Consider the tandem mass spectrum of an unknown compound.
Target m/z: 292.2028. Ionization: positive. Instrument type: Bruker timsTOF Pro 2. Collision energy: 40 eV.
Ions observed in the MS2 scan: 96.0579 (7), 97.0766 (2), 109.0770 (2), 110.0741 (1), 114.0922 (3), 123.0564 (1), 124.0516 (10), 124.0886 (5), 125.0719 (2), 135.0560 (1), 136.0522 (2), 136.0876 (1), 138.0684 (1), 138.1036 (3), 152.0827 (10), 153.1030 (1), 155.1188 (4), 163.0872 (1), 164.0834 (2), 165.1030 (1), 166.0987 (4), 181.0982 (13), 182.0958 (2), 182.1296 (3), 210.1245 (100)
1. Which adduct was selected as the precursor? [M+H]+
2. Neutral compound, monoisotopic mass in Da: 291.1947
3. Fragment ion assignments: 210.1245 C10H16N3O2+, 182.1296 C9H16N3O+, 166.0987 C8H12N3O+, 152.0827 C7H10N3O+, 138.1036 C7H12N3+, 124.0886 C6H10N3+, 124.0516 C5H6N3O+, 96.0579 C4H6N3+
4. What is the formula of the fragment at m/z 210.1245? C10H16N3O2+
5. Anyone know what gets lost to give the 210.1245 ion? C6H10
6. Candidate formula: C16H25N3O2
7. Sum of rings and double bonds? 6
8. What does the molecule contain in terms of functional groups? aniline nitrogen
9. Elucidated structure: CC1CN(c2cncc(OCC3CCCC3)n2)CCCO1
